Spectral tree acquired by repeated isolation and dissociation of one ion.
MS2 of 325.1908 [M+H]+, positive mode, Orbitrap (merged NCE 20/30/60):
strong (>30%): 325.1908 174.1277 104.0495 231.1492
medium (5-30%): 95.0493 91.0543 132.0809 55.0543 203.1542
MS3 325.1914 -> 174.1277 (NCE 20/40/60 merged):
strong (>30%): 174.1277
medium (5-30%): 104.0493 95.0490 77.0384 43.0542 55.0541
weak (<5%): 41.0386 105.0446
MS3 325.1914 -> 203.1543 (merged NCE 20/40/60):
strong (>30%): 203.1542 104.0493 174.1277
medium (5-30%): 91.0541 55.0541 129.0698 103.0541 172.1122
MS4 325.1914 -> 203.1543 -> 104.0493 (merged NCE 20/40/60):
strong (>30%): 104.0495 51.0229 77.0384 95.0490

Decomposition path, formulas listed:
C20H25N2O2+ -(C8H9NO2)-> C12H16N+
C20H25N2O2+ -(C7H6O2)-> C13H19N2+ -(C6H13N)-> C7H6N+
Molecular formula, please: C20H24N2O2
Name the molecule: 2-PHENOXY-N'-[(1Z)-1-PHENYLHEXYLIDENE]ACETOHYDRAZIDE
Translate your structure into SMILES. C(CC)CCC(=NNC(=O)COc1ccccc1)c1ccccc1
